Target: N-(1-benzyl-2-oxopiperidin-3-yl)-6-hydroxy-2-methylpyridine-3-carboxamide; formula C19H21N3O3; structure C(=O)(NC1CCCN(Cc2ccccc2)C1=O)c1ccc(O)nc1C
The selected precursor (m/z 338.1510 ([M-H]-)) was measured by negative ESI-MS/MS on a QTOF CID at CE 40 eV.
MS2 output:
Peak m/z, abundance, Annotation
107.038, 20, C6H5NO-
108.046, 100, C6H6NO-
133.040, 3, C7H5N2O-
135.032, 9, C7H5NO2-
136.040, 5, C7H6NO2-
138.043, 3, C6H6N2O2-
229.086, 8, 
338.152, 9, C19H20N3O3-
CCS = 193.7
